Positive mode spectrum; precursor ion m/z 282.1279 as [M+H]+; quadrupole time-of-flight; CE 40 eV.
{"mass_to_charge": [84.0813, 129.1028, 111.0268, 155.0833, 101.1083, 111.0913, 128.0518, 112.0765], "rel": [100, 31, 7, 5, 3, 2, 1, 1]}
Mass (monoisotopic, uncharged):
281.1198
Calculated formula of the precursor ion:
C13H20N3O2S+
What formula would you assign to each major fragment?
129.1028 C6H13N2O+; 111.0268 C6H7S+; 84.0813 C5H10N+
Note: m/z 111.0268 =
C6H7S+
What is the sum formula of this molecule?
C13H19N3O2S
Rings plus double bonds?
6
Suggested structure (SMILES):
O=C(NCCc1cccs1)NC1CCCCNC1=O
